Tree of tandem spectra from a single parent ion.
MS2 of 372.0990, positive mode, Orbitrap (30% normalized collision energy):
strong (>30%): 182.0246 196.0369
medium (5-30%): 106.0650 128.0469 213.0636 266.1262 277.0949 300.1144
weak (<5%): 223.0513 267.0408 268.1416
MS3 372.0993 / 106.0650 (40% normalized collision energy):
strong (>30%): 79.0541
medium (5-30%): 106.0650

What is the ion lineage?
C16H19N3NaO4S+, minus C9H11N2NaO4S gives C7H8N+
adduct	[M+Na]+
formula	C16H19N3O4S
np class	Amino acids and Peptides / β-lactams / Penicillins
name	Ampicillin
smiles	CC1(C)SC2C(NC(=O)C(N)c3ccccc3)C(=O)N2C1C(=O)O
